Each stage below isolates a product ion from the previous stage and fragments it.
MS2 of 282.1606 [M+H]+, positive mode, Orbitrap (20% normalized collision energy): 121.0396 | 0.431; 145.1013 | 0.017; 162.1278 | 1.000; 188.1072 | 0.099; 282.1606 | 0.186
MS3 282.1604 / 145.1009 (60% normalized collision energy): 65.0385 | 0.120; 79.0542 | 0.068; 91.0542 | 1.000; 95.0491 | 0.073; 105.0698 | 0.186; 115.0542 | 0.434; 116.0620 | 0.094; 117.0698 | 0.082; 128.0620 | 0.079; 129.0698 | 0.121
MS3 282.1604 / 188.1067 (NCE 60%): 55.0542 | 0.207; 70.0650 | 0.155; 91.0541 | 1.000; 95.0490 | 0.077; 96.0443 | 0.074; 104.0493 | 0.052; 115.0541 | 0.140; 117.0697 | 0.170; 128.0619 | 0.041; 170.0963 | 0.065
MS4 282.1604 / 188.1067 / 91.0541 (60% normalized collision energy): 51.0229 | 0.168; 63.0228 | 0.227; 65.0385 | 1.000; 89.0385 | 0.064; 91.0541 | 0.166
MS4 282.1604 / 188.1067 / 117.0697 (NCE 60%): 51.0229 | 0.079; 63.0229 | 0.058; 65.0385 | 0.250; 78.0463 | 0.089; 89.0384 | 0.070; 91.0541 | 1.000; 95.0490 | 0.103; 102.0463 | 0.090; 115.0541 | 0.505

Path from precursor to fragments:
C17H20N3O+, minus C6H7N3O gives C11H13+
C17H20N3O+, minus C5H6N2 gives C12H14NO+, minus C5H7NO gives C7H7+
C17H20N3O+, minus C5H6N2 gives C12H14NO+, minus C3H5NO gives C9H9+
Question: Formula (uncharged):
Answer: C17H19N3O
Question: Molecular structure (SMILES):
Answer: O=C(Nc1ccncc1)N1CCCCC1c1ccccc1
